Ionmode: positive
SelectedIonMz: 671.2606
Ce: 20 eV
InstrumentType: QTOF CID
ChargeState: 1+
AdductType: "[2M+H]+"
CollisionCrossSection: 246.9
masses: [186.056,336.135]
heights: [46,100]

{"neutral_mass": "335.1270", "formula": "C19H17N3O3", "precursor_ion": "C38H35N6O6+", "fragments": "336.135 C19H18N3O3+; 186.056 C11H8NO2+", "smiles": "CNC(=O)c1cccc(NC(=O)Cn2ccc3ccccc3c2=O)c1", "name": "N-methyl-3-[2-(1-oxo-1,2-dihydroisoquinolin-2-yl)acetamido]benzamide"}
